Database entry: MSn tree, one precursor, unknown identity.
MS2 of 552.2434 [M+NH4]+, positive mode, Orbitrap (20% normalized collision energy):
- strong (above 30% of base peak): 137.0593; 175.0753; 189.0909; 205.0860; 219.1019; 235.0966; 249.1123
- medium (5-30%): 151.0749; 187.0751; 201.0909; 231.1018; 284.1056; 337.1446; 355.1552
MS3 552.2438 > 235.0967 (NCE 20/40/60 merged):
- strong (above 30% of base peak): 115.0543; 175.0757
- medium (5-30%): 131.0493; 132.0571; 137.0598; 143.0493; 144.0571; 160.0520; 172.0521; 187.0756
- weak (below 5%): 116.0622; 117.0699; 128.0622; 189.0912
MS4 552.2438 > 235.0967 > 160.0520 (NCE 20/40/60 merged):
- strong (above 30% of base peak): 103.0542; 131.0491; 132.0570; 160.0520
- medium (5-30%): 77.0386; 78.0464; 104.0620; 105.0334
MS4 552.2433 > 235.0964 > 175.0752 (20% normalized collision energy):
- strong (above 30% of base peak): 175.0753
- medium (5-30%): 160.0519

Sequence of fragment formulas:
C27H38NO11+ -(C14H23NO7)-> C13H15O4+ -(C3H7O2)-> C10H8O2+
C27H38NO11+ -(C14H23NO7)-> C13H15O4+ -(C2H4O2)-> C11H11O2+
{"formula": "C27H34O11", "np_class": "Shikimates and Phenylpropanoids / Lignans", "smiles": "COc1ccc(C2OCC3C(c4ccc(OC5OC(CO)C(O)C(O)C5O)c(OC)c4)OCC23)cc1OC", "name": "Phillyrin", "main_family": "Oleaceae"}
